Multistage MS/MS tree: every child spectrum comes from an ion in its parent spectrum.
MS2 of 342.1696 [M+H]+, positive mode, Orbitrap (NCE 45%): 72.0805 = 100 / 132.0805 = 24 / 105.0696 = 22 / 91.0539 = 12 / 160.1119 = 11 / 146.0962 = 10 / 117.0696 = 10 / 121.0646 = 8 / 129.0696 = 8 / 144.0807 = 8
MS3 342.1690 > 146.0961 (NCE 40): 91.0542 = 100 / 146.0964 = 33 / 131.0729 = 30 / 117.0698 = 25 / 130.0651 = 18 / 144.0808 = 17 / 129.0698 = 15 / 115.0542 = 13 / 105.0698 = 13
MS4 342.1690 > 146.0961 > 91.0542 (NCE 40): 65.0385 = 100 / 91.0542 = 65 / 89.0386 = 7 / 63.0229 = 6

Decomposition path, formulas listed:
C20H24NO4+ -(C10H12O4)-> C10H12N+ -(C3H5N)-> C7H7+
formula: C20H23NO4
smiles: CC1CN(CCOc2cccc(C(=O)O)c2)CC(c2ccccc2)O1
